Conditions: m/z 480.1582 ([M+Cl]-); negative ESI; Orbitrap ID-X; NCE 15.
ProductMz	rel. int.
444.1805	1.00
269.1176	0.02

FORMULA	C27H27NO5
PRECURSOR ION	C27H27ClNO5-
SMILES	COc1ccc(C(=O)NC2(C(=O)O)Cc3ccccc3C2)cc1OCCc1cccc(C)c1
